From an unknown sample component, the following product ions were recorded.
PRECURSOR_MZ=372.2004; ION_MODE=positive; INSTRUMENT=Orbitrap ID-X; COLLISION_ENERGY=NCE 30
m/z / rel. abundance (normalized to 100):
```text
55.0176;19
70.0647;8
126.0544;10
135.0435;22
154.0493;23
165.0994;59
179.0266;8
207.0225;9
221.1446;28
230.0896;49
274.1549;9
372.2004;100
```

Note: [M+Na]+ assumed; M = 372.2004 - 22.9892 = 349.2112 Da.
Formula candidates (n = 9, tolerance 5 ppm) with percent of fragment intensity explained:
C17H27N5O3 -0.6 ppm, 81%
C12H28ClN9O +1.8 ppm, 61%
C11H28N9O2P +2.4 ppm, 65%
C14H28FN5O4 -3.9 ppm, 43%
Taking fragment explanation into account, C17H27N5O3 ranks highest (-0.6 ppm; RDBE 7).
Formulas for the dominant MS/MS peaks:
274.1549 C15H20N3O2+, loss of C2H7N2NaO
230.0896 C10H13N3NaO2+, loss of C7H14N2O
165.0994 C7H14N2NaO+, loss of C10H13N3O2
126.0544 C6H8NO2+, loss of C11H19N4NaO
70.0647 C4H8N+, loss of C13H19N4NaO3
55.0176 C3H3O+, loss of C14H24N5NaO2
Likely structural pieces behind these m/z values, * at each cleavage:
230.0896 *C(=O)NCc1c(CC)c(CC)n[nH]c1=O
165.0994 *N1CCCN(C(C)=O)CC1
Our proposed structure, CCc1n[nH]c(=O)c(CNC(=O)N2CCCN(C(C)=O)CC2)c1CC, matches the formula C17H27N5O3.
